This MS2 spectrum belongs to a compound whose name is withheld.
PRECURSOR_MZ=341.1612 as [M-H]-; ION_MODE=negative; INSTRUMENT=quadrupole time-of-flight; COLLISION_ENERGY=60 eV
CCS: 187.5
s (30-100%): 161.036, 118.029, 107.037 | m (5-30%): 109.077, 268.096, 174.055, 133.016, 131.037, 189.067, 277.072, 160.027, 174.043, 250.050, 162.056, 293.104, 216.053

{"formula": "C18H22N4O3", "smiles": "c1c(OC)ccc(NC(=O)c2cc(C(C)C)[nH]n2)c1C(=O)NC1CC1", "name": "N-[2-(cyclopropylcarbamoyl)-4-methoxyphenyl]-5-(propan-2-yl)-1H-pyrazole-3-carboxamide"}
